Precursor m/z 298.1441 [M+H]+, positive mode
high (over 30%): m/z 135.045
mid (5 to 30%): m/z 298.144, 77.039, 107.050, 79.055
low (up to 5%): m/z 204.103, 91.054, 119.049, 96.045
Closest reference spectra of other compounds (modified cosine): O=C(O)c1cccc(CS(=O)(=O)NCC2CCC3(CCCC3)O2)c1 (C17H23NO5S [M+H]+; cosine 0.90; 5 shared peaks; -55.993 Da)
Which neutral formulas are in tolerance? C18H19NO3 (+1.1 ppm), C16H21F2NS (+1.8 ppm), C16H16FN5 (-7.2 ppm); 26 CHNOPSFCl formulas within 10 ppm
Predicted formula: C18H19NO3
Formula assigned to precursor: C18H20NO3+
Fragment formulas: 135.045 C8H7O2+; 107.050 C7H7O+; 79.055 C6H7+; 77.039 C6H5+
Is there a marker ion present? 77.039 = phenyl
List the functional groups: amide; phenol; benzene ring; pyrrolidine
Q: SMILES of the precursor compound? Cc1ccc(C(=O)N2CCC(Oc3ccccc3)C2)cc1O
Instrument: Bruker timsTOF Pro 2
Energy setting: 20/40/60 eV combined
CCS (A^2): 170.5
